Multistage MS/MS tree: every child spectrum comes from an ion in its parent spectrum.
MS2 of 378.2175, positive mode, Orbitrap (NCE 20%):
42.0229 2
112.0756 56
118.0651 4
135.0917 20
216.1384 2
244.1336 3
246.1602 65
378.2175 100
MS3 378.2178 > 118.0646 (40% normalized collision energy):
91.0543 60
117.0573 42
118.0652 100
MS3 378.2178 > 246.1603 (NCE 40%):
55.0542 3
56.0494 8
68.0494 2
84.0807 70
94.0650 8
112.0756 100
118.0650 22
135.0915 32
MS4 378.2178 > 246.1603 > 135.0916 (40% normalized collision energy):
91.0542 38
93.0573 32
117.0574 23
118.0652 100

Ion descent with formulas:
C23H28N3O2+ -(C15H20N2O2)-> C8H8N+
C23H28N3O2+ -(C9H8O)-> C14H20N3O+ -(C6H9NO)-> C8H11N2+
1. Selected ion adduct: [M+H]+
2. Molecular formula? C23H27N3O2
3. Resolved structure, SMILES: C1(c2cccnc2)CC1NC(=O)C1CCN(C(=O)CCc2ccccc2)CC1
